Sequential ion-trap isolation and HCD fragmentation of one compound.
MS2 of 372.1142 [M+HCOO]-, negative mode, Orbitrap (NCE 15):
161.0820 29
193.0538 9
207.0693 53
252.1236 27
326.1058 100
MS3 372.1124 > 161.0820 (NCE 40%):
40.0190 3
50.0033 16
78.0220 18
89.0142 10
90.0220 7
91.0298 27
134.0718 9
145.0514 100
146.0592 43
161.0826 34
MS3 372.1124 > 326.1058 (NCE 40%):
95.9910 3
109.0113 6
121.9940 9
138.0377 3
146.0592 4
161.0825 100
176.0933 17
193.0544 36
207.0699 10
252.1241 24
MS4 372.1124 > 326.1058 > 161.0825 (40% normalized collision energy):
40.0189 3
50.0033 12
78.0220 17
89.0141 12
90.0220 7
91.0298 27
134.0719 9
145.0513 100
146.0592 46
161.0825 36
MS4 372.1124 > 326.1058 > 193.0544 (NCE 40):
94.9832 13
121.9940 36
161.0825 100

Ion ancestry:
C17H18N5O3S- -(C9H9NO3S)-> C8H9N4-
C17H18N5O3S- -(CH2O2)-> C16H16N5OS- -(C8H7NOS)-> C8H9N4-
C17H18N5O3S- -(CH2O2)-> C16H16N5OS- -(C8H7NO)-> C8H9N4S-
{"formula": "C16H17N5OS", "smiles": "CC(C)c1nnc2ccc(SCC(=O)Nc3ccccc3)nn12"}
